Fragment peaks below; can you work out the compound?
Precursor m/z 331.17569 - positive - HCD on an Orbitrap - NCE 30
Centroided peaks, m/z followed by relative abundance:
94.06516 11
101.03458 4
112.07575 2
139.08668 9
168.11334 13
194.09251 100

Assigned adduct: [M+H]+. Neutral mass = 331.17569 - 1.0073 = 330.1684 Da.
Q: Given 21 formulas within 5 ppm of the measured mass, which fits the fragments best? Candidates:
C11H23N8O2P +0.8 ppm, 100%
C10H19FN10O2 +2.3 ppm, 100%
C17H22N4O3 -2.4 ppm, 100%
Tied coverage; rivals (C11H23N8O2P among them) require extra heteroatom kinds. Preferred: C17H22N4O3, -2.4 ppm, RDBE 9.
My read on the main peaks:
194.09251 C9H12N3O2+, loss of C8H11NO
168.11334 C8H14N3O+, loss of C9H9NO2
139.08668 C7H11N2O+, loss of C10H12N2O2
94.06516 C6H8N+, loss of C11H15N3O3
The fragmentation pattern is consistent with CCOc1ccc(NC(=O)N2CCCC(c3nnc(C)o3)C2)cc1, formula C17H22N4O3.
